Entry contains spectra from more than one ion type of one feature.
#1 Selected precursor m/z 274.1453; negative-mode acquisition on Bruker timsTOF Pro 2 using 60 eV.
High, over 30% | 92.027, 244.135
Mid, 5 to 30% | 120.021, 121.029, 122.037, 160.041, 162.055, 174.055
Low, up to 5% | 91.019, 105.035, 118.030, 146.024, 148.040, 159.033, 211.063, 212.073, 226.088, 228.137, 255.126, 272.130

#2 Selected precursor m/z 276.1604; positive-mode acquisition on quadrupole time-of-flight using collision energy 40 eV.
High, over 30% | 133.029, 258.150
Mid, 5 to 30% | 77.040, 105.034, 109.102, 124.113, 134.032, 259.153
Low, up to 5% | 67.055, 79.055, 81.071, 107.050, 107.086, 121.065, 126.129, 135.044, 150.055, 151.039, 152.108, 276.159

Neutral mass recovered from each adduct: 275.1526 from 274.1453 as [M-H]-; 275.1531 from 276.1604 as [M+H]+.
Question: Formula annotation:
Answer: C16H21NO3
Question: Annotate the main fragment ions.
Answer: from the [M-H]- precursor, 244.135 C15H18NO2-; 160.041 C9H6NO2-; 121.029 C7H5O2-; 120.021 C7H4O2-; 92.027 C6H4O-
Question: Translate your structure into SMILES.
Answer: O=C(c1ccc(O)c(CO)c1)N1CC2CCCC(C2)C1
